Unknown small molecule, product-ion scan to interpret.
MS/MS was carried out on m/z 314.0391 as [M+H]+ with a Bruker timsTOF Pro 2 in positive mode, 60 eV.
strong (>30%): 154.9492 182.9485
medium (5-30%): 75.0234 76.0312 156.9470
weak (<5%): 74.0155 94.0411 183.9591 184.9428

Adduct [M+H]+ -> M = 314.0391 - 1.0073 = 313.0318 Da
Allowing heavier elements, C13H16BrNO3 fits at +1.5 ppm (RDBE 6).
Taking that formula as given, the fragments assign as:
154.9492 C6H4Br+, loss of C7H13NO3
76.0312 C6H4+, loss of C7H13BrNO3
75.0234 C6H3+, loss of C7H14BrNO3
Portions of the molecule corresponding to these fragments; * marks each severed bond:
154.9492 *c1ccccc1Br
76.0312 *c1ccccc1*
75.0234 *c1ccccc1*
Identified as COC1CN(C(=O)c2ccccc2Br)CC1OC (molecular formula C13H16BrNO3).
